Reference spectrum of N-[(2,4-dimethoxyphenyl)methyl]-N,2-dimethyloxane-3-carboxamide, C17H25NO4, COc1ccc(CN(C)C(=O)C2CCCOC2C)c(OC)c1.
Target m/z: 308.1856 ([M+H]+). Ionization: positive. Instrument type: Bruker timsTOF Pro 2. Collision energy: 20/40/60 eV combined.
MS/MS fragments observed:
308.187 0.034 = C17H26NO4+, 151.077 1.000 = C9H11O2+, 121.066 0.362 = C8H9O+, 106.042 0.022 = C7H6O+,
91.055 0.128 = C7H7+, 78.047 0.027 = C6H6+, 77.039 0.050 = C6H5+
Ion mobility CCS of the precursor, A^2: 170.7
